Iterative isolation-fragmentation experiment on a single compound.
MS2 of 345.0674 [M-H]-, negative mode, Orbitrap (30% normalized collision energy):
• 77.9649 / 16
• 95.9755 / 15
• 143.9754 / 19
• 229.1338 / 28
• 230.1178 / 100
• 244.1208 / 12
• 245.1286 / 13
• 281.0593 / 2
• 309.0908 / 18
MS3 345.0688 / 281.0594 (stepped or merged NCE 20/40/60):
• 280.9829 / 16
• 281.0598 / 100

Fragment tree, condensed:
C14H18ClN2O4S-, minus C2H5Cl gives C12H13N2O4S-
Q: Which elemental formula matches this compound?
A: C14H19ClN2O4S
Q: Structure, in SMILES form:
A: c1(S(N)(=O)=O)cc(C(=O)NC(C)C2CC3CCC2C3)oc1Cl
